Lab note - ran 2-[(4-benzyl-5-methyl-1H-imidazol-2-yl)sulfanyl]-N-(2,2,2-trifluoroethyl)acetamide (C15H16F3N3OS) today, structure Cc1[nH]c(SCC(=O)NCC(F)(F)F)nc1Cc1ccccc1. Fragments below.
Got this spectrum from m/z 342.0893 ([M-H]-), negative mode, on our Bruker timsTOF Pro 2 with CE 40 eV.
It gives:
Mz 125.018 Int 5
Mz 126.026 Int 2
Mz 171.092 Int 11
Mz 201.049 Int 21
Mz 202.057 Int 100
Mz 215.064 Int 25
Mz 243.059 Int 28
